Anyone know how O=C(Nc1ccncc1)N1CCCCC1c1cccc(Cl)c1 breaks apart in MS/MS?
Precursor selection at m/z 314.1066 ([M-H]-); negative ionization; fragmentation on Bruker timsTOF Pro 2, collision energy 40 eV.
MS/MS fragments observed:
Peak m/z: 119.025 78.035 93.046 111.001 151.991 314.108 159.090 159.096 192.060 91.028 192.056
rel. int.: 1.00 0.65 0.21 0.19 0.07 0.07 0.07 0.04 0.02 0.02 0.02
label: [C6H3N2O-] [C5H4N-] [C5H5N2-] [C6H4Cl-] - [C17H17ClN3O-] - - [C11H11ClN-] - -
CCS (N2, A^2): 180.3
